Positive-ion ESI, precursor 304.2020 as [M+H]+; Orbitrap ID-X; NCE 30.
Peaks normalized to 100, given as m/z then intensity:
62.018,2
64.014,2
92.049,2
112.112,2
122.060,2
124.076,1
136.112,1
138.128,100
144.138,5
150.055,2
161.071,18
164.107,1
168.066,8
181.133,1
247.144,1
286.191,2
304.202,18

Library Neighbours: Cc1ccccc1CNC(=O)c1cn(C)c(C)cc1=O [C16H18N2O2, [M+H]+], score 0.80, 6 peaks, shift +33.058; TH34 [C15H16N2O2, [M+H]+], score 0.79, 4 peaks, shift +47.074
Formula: C17H25N3O2
Fragments: 161.071 C9H9N2O+; 138.128 C9H16N+
Groups: amide; methoxy; tertiary amine; pyridine; piperidine
Smiles: COc1cc(C)cnc1C(=O)NCC1CCN(C2CC2)CC1
Name: N-[(1-cyclopropylpiperidin-4-yl)methyl]-3-methoxy-5-methylpyridine-2-carboxamide
